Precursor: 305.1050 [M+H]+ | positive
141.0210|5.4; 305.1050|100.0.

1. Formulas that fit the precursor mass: C16H17ClN2O2 (-0.4 ppm), C8H19Cl2FN6O (-1.4 ppm), C13H21Cl2F3 (+1.6 ppm), C9H14ClFN8O (+4.6 ppm); 24 CHNOPSFCl formulas within 5 ppm
2. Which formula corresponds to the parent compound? C16H17ClN2O2
3. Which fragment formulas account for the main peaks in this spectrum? 141.0210 C6H6ClN2+
4. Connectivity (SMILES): COc1cc2c(cc1OC)CN(c1ccncc1Cl)CC2
5. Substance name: 2-(3-chloropyridin-4-yl)-6,7-dimethoxy-1,2,3,4-tetrahydroisoquinoline
6. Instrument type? Orbitrap ID-X
7. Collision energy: 20% (normalized)
